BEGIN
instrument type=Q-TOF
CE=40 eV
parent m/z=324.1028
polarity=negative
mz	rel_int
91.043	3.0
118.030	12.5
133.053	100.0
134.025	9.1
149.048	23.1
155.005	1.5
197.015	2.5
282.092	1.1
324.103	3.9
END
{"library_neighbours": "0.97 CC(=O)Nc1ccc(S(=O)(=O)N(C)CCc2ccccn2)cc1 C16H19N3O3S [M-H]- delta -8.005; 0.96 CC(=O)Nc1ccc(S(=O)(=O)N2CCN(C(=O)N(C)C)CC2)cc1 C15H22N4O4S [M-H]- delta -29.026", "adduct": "[M-H]-", "candidate_formulas": "C14H19N3O4S (+1.4 ppm), C12H21FNO6P (+3.2 ppm), C19H16FNO3 (-4.1 ppm); 55 CHNOPSFCl formulas within 10 ppm", "formula": "C14H19N3O4S", "fragments": "133.053 C8H7NO-; 118.030 C7H4NO-", "groups": "amide; sulfonamide; benzene ring; piperazine", "smiles": "CC(=O)Nc1ccc(S(=O)(=O)N2CCN(C(C)=O)CC2)cc1"}
